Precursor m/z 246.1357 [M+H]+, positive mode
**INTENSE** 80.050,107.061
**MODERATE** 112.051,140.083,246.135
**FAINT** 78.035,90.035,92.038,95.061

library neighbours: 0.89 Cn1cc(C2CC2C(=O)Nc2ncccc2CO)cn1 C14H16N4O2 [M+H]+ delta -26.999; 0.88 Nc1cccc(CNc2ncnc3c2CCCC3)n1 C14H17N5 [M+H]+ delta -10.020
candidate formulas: C12H15N5O (+3.1 ppm), C12H23NS2 (+5.0 ppm), C6H17F2N5O3 (-6.2 ppm), C11H19NO5 (+8.6 ppm); 8 CHNOPSFCl formulas within 10 ppm
formula: C12H15N5O
groups: pyridine; pyrimidine
smiles: CCOc1cc(NCc2cccnc2N)ncn1
instrument: Bruker timsTOF Pro 2
collision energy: 20/40/60 eV combined
ccs: 158.8
